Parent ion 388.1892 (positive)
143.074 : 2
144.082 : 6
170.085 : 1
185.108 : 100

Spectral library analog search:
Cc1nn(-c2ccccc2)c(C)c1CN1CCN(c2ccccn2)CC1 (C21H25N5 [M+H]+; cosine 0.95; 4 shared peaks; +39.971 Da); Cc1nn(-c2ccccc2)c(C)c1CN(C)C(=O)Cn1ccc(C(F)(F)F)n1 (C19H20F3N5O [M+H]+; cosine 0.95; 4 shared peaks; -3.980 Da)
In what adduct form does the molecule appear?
[M+H]+
State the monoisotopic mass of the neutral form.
387.1808
What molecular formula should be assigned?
C21H21N7O
What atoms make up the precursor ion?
C21H22N7O+
Moieties:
amide, benzene ring, pyrazole
What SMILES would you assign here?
Cc1nn(-c2ccccc2)c(C)c1CCC(=O)Nc1cccc(-n2cnnn2)c1
MS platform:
Bruker timsTOF Pro 2
CE:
40 eV
CCS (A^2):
187.2
